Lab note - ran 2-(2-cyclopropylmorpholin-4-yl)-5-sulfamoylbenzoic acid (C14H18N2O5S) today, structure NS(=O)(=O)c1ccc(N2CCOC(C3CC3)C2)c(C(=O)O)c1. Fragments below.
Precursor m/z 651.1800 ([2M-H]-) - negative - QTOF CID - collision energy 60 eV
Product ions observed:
172.0078:999[C6H6NO3S-] 184.0303:98 211.0537:290[C9H11N2O2S-] 281.0966:554[C13H17N2O3S-]
